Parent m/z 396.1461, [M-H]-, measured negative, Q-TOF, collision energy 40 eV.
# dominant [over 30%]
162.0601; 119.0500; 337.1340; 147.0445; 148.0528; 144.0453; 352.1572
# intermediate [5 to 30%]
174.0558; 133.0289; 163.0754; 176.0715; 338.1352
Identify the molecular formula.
C22H23NO6
Unsaturation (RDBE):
12
Can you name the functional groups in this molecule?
carboxylic acid; amide; methoxy; benzene ring
Title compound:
2-[2-(2,3-dihydro-1-benzofuran-2-carbonyl)-6,7-dimethoxy-1,2,3,4-tetrahydroisoquinolin-1-yl]acetic acid
Canonical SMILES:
COc1cc2c(cc1OC)C(CC(=O)O)N(C(=O)C1Cc3ccccc3O1)CC2
